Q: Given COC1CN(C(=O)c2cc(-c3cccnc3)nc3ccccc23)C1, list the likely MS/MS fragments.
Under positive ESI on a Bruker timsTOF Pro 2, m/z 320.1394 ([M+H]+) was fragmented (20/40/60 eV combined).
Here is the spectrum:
m/e	I(rel)	assignment
179.073	33
180.080	22
205.077	525	C14H9N2+
206.084	957	C14H10N2+
235.087	35	C15H11N2O+
262.098	468	C16H12N3O+
320.140	1000	C19H18N3O2+
